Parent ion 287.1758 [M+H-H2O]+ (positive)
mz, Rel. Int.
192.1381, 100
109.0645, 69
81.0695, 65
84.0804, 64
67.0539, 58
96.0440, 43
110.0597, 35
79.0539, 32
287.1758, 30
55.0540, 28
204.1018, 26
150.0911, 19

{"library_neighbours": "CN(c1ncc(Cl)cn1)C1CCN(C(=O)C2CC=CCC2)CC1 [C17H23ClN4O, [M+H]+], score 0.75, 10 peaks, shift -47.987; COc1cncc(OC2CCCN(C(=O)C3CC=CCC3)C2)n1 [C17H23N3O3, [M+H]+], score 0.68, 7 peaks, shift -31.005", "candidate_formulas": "C10H24N8OS (-1.0 ppm), C17H24N2O3 (+1.3 ppm), C12H25ClN6O (+4.1 ppm), C15H29O4P (-4.1 ppm), C11H25N6O2P (+4.7 ppm); 8 CHNOPSFCl formulas within 5 ppm", "formula": "C17H24N2O3", "rdbe": "7", "groups": "amide, alcohol, pyridine, piperidine", "smiles": "CC(O)(CC(=O)N1CCC(Oc2ccccn2)CC1)C1CC1", "instrument": "Orbitrap ID-X", "collision_energy": "NCE 20/30/60 merged"}
